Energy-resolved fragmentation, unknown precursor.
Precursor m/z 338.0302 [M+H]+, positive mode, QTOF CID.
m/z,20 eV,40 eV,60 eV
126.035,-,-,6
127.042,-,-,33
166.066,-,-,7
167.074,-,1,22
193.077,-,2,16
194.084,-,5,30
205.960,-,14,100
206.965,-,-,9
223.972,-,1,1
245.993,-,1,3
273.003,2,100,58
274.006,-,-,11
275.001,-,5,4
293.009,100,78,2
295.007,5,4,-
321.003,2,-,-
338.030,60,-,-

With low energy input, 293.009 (C13H11BrFN2+) is the prominent product ion; with high energy input, 205.960 (C9H5BrN+) is.
{"fragments": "293.009 C13H11BrFN2+, 273.003 C13H10BrN2+, 205.960 C9H5BrN+, 194.084 C13H10N2+", "formula": "C14H13BrFN3O", "smiles": "NC(=O)C1CC(F)CN1c1ccc2cccc(Br)c2n1"}
